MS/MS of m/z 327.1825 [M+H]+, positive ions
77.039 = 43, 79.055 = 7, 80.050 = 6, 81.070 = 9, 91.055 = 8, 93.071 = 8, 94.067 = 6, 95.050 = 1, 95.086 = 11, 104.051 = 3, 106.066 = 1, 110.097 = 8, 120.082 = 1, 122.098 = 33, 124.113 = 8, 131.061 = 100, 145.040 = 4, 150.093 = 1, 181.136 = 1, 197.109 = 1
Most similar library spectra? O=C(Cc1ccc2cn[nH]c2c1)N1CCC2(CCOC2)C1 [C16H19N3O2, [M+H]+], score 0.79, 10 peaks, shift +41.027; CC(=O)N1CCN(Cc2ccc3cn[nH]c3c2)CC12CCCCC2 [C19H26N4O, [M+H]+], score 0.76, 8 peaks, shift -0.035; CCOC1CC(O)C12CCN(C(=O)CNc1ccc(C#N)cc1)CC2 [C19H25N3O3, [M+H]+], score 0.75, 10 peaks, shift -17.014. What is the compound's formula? C18H22N4O2. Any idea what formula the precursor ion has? C18H23N4O2+. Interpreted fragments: 131.061 C8H7N2+, 122.098 C8H12N+, 95.086 C7H11+, 81.070 C6H9+, 77.039 C6H5+. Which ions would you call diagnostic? 77.039 = phenyl. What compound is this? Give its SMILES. CNC(=O)CN1CC2CCCC2(c2nc(-c3ccccc3)no2)C1. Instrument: Bruker timsTOF Pro 2. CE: 60 eV. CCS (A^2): 180.4.
